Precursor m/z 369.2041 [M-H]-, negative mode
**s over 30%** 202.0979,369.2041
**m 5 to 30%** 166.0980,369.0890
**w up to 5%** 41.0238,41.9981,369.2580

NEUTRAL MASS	370.2117
FORMULA	C19H26N6O2
FRAGMENTS	202.0979 C11H12N3O-; 166.0980 C8H12N3O-; 41.9981 CNO-
SMILES	c1cc(C2C(NC(=O)Cc3c(C)nn(C)c3C)CC(=O)N2C2CC2)n(C)n1
INSTRUMENT	Orbitrap ID-X
COLLISION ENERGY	NCE 20
